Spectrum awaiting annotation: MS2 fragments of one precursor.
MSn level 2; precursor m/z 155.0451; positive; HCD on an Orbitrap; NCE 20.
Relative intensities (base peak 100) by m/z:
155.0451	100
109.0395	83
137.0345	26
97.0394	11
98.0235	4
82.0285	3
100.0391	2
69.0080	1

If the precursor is [M+H]+, then M = 155.0451 - 1.0073 = 154.0378 Da.
5 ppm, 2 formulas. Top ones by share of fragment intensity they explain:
C6H6N2O3 -0.1 ppm, 100%
C4H8F2N2S +1.3 ppm, 0%
C4H8F2N2S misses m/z 109.0395; C6H6N2O3 gets it as C5H5N2O+.
best_formula=C6H6N2O3 ppm_error=-0.1 rdbe=5
My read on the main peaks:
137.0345 C6H5N2O2+, loss of water (H2O)
109.0395 C5H5N2O+, loss of formic acid (or H2O + CO) (CH2O2)
97.0394 C4H5N2O+, loss of C2H2O2
Structural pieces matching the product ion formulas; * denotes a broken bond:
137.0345 *C(=O)Cn1cccnc1=O
109.0395 *Cn1cccnc1=O
97.0394 *n1cccnc1=O
Everything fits c1(=O)ncccn1CC(=O)O, a C6H6N2O3 molecule.
